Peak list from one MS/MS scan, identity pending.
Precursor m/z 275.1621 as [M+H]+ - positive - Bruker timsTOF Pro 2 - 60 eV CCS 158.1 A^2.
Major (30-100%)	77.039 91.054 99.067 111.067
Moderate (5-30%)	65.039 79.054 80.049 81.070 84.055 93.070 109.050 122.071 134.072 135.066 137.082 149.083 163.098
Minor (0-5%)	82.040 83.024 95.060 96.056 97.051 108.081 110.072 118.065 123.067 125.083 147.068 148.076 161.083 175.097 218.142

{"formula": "C13H18N6O", "smiles": "C1N(c2ncnn2C)CC2CCCC12c1nc(C)no1", "name": "5-[(3aR,6aR)-2-(1-methyl-1H-1,2,4-triazol-5-yl)-octahydrocyclopenta[c]pyrrol-3a-yl]-3-methyl-1,2,4-oxadiazole"}
